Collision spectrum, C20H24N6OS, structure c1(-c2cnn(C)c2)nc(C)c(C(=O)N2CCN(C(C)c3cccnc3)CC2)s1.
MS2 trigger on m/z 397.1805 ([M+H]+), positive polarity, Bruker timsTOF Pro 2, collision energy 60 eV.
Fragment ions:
strong (>30%): 106.066 [C7H8N+] 137.017 [C6H5N2S+] 178.044 [C8H8N3S+]
medium (5-30%): 70.997 78.036 108.057 108.082 [C7H10N+] 125.018 [C5H5N2S+] 134.072 193.067 206.039 [C9H8N3OS+]
weak (<5%): 77.040 [C6H5+] 79.055 [C6H7+] 80.051 [C5H6N+] 93.058 [C6H7N+] 110.007 [C5H4NS+]
CCS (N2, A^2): 204.0
